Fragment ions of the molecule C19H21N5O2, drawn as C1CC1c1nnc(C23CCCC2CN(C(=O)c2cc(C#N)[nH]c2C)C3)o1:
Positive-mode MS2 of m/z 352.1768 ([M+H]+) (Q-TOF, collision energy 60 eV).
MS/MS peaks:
**MINOR (below 5%)** 110.097 152.119 79.055
**INTERMEDIATE (5-30%)** 105.046 177.104 78.035 191.119
**DOMINANT (above 30% of base peak)** 133.041
CCS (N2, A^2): 189.4
